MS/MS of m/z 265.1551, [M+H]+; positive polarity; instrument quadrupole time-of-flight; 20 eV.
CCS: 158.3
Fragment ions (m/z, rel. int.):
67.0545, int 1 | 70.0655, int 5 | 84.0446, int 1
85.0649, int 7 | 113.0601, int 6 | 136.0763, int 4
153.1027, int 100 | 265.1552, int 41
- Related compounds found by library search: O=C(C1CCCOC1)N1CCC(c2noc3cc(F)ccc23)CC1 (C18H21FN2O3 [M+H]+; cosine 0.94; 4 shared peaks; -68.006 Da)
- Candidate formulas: C14H20N2O3 (+1.6 ppm), C12H25O4P (-4.6 ppm), C7H17FN8O2 (+7.5 ppm); 12 CHNOPSFCl formulas within 10 ppm
- So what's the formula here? C14H20N2O3
- What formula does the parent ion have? C14H21N2O3+
- Any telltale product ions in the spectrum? 70.0655 = pyrrolinium (proline/pyrrolidine immonium)
- What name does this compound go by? 3-methyl-5-[1-(oxane-3-carbonyl)pyrrolidin-2-yl]-1,2-oxazole
- 2D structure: o1nc(C)cc1C1CCCN1C(=O)C1CCCOC1
